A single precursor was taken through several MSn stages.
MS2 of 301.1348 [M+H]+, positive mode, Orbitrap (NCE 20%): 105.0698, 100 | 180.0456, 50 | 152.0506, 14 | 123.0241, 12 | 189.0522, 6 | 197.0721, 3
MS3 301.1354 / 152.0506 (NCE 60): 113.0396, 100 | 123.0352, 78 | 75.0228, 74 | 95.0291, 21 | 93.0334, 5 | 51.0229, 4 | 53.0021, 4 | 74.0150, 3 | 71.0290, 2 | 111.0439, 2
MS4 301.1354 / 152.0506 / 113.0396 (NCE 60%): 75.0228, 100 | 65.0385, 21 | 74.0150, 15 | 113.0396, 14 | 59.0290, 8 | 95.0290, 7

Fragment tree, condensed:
C17H18FN2O2+, minus C9H11NO gives C8H7FNO+, minus C2HN gives C6H6FO+
- Elemental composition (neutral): C17H17FN2O2
- What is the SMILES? C(NC(=O)c1cccc(F)c1)C(=O)NC(C)c1ccccc1
